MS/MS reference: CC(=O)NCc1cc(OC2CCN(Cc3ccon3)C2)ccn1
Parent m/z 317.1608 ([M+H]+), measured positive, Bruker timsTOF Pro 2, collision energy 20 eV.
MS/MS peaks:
151.0872=1.00;317.1611=0.16;
167.0817=0.13;82.0657=0.06;
123.0558=0.03;84.0813=0.03;
94.0655=0.02
CCS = 170.1
